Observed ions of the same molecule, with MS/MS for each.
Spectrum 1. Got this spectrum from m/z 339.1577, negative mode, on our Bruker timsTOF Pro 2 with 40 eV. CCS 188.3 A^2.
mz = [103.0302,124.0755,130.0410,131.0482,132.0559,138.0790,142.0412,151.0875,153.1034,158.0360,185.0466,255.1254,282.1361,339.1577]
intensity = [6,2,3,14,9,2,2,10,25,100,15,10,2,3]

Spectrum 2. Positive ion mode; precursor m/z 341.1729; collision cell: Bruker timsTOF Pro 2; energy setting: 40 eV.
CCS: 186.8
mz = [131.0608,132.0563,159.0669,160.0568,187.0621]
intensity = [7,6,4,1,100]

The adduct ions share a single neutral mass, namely 340.1650 from 339.1577 as [M-H]-; 340.1656 from 341.1729 as [M+H]+.
Formula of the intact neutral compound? C17H20N6O2. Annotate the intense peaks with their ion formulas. from the [M+H]+ precursor, 187.0621 C9H7N4O+, 159.0669 C8H7N4+, 132.0563 C7H6N3+. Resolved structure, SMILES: C1CCC2C(=O)N(C)CC2N1C(=O)Nc1cnn(-c2ccncc2)c1.
